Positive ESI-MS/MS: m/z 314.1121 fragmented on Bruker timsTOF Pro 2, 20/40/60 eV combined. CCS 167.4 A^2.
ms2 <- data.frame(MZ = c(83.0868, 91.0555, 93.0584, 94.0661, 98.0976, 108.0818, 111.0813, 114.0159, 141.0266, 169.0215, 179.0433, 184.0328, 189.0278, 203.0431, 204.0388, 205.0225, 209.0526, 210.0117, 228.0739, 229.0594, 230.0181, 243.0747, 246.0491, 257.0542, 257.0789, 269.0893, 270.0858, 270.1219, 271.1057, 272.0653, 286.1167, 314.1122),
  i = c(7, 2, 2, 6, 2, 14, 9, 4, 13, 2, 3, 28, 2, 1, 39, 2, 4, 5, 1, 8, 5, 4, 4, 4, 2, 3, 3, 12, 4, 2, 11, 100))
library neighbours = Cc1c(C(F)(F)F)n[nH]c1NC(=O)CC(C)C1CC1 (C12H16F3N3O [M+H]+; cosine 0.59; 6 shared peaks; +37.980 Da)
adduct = [M+H]+
formula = C14H14F3N3O2
name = 3-[5-(2-cyclopropylpropyl)-1,2,4-oxadiazol-3-yl]-6-(trifluoromethyl)-1,2-dihydropyridin-2-one
smiles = C(c1nc(-c2ccc(C(F)(F)F)[nH]c2=O)no1)C(C)C1CC1
